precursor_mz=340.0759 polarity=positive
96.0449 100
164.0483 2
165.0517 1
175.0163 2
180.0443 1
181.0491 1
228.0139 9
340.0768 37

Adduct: [M+H]+
Formula: C14H14FN3O4S
Precursor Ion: C14H15FN3O4S+
Smiles: Cc1cnc(CNS(=O)(=O)c2cc3c(cc2F)NC(=O)CC3)o1
Name: 7-fluoro-N-[(5-methyl-1,3-oxazol-2-yl)methyl]-2-oxo-1,2,3,4-tetrahydroquinoline-6-sulfonamide
Instrument: Bruker timsTOF Pro 2
Collision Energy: 20 eV
Ccs: 263.6
